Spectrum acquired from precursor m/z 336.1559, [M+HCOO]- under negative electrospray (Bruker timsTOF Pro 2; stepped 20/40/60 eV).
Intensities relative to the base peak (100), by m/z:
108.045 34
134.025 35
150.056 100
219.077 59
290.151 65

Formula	C15H21N3O3
Smiles	CC(=O)Nc1cccc(OCCNC(=O)N2CCCC2)c1
